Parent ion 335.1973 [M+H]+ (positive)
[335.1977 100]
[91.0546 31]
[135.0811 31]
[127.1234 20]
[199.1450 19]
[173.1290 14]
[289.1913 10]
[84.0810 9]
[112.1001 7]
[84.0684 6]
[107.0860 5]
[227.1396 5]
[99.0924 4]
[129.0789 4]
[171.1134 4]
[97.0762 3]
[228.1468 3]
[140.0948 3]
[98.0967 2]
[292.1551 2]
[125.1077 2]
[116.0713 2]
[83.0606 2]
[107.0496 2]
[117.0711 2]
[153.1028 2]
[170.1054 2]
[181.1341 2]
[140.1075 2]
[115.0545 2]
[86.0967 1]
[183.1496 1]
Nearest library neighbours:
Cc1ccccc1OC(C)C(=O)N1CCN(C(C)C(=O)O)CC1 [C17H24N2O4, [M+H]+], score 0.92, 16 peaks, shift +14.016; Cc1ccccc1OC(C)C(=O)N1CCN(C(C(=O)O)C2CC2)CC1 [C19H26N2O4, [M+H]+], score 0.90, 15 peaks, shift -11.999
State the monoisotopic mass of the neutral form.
334.1893
Predicted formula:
C18H26N2O4
In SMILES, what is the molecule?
CCC(C(=O)O)N1CCN(C(=O)C(C)Oc2ccccc2C)CC1
Instrument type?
Bruker timsTOF Pro 2
Which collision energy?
stepped 20/40/60 eV
Collision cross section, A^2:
177.2
